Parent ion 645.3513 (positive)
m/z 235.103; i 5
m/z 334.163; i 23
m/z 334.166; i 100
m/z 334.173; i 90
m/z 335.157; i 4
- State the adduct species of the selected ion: [2M+Na]+
- Elemental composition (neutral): C16H23F2N3O
- Looking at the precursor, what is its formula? C32H46F4N6NaO2+
- MS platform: Bruker timsTOF Pro 2
- Energy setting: 40 eV
- Collision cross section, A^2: 231.5
